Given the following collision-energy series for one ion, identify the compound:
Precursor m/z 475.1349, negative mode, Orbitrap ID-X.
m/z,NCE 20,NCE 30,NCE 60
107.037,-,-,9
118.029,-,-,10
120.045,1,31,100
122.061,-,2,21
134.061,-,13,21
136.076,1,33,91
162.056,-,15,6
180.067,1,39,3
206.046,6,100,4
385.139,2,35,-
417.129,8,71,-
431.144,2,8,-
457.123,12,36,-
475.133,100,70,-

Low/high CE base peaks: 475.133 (C22H23N2O10-) / 120.045 (C7H6NO-).
Identify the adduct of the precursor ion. [M-H]-
Empirical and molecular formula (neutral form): C22H24N2O10
State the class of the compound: Tetracarboxylic acids and derivatives
Annotation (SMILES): OC(=O)CN(CC(=O)O)c1ccccc1OCCOc1ccccc1N(CC(=O)O)CC(=O)O
Record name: BAPTA
